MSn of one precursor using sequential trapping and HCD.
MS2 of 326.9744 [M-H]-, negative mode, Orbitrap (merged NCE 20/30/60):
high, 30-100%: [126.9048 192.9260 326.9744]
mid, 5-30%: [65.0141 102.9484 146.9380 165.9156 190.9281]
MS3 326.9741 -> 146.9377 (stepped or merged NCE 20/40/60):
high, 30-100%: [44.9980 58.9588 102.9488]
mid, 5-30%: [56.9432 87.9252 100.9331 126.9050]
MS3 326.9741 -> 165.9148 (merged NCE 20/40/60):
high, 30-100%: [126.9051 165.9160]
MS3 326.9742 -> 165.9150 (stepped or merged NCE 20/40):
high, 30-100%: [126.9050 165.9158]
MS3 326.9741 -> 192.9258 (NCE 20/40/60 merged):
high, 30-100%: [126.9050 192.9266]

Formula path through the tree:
C10H8IN4O- -(C7H6N2O)-> C3H2IN2-
MolecularFormula: C10H9IN4O
What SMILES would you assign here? O=C(NCc1ccccn1)c1[nH]ncc1I
